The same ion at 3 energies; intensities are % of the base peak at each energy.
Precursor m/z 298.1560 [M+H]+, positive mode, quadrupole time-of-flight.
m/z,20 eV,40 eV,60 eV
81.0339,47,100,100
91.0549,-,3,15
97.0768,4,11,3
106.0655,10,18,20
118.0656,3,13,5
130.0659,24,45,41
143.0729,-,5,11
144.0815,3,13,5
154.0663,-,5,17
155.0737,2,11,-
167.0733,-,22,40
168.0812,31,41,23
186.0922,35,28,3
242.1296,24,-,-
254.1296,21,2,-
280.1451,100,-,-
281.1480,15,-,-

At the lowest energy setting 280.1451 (C17H18N3O+) is the base peak; at the highest, 81.0339 (C5H5O+) is.
fragments	280.1451 C17H18N3O+, 254.1296 C15H16N3O+, 186.0922 C12H12NO+, 168.0812 C12H10N+, 167.0733 C12H9N+, 155.0737 C11H9N+, 154.0663 C11H8N+, 144.0815 C10H10N+
formula	C17H19N3O2
smiles	CN(CCC#N)C(=O)CN(Cc1ccco1)c1ccccc1
